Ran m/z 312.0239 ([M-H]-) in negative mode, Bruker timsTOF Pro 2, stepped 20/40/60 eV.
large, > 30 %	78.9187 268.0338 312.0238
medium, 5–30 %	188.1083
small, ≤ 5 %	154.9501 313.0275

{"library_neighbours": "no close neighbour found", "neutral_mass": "313.0314", "formula": "C13H16BrNO3", "fragments": "268.0338 C12H15BrNO-; 188.1083 C12H14NO-; 78.9187 Br-", "neutral_losses": "CO2 (carbon dioxide) to 268.0338", "smiles": "CC(C)CC(NC(=O)c1cccc(Br)c1)C(=O)O"}
